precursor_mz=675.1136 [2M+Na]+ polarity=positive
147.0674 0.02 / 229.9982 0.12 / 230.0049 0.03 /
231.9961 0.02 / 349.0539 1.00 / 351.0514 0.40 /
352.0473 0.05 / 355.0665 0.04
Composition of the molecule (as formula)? C15H13ClF2N2O2. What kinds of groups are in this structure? amide; alcohol; benzene ring; pyridine; pyrrolidine; aryl chloride. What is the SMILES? c1cc(C(=O)N2CC(F)(F)CC2CO)nc2cc(Cl)ccc12. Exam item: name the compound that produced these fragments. [1-(7-chloroquinoline-2-carbonyl)-4,4-difluoropyrrolidin-2-yl]methanol. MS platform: Bruker timsTOF Pro 2. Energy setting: 40 eV. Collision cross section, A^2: 241.6.
